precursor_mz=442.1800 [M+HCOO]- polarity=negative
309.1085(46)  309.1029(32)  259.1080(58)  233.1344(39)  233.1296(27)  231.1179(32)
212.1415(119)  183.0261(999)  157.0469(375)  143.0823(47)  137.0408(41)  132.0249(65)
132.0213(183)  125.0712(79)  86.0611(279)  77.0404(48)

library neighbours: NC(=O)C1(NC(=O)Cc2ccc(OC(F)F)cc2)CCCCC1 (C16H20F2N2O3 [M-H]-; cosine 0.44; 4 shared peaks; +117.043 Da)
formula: C19H25F2N3O4
fragments: 183.0261 C9H5F2O2-, 157.0469 C8H7F2O-, 86.0611 C4H8NO-
groups: amide, urea, benzene ring, piperidine, morpholine
smiles: O=C(Cc1ccc(OC(F)F)cc1)N1CCC(NC(=O)N2CCOCC2)CC1
instrument: Bruker timsTOF Pro 2
collision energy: 60 eV
ccs: 198.0
